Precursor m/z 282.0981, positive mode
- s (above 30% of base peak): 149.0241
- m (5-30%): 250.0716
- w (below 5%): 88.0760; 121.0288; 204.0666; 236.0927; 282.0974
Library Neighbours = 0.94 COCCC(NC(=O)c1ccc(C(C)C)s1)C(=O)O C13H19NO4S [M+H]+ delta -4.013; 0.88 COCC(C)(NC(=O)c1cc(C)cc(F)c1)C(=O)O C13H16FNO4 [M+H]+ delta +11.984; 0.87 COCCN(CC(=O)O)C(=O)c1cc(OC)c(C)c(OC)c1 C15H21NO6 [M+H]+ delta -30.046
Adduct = [M+H]+
Neutral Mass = 281.0899
Formula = C13H15NO6
Fragments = 250.0716 C12H12NO5+; 149.0241 C8H5O3+
Rdbe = 7
Smiles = COCCC(NC(=O)c1ccc2c(c1)OCO2)C(=O)O
Name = 2-[(1,3-dioxaindan-5-yl)formamido]-4-methoxybutanoic acid
Instrument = Bruker timsTOF Pro 2
Collision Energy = 20 eV
Ccs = 160.8
